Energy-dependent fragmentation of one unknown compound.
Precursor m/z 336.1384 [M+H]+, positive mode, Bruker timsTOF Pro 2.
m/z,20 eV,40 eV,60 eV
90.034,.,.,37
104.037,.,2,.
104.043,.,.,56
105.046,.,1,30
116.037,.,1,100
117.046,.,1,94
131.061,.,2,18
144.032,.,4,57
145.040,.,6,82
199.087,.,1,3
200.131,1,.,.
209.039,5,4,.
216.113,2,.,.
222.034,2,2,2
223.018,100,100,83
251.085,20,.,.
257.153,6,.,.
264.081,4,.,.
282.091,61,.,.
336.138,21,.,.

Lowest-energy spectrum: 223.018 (C9H7N2O3S+) on top. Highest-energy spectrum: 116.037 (C7H4N2+) on top.
Which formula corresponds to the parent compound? C16H21N3O3S
Assigned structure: CCCN(CC1CC1)C(=O)c1nc(S(C)(=O)=O)n2ccccc12
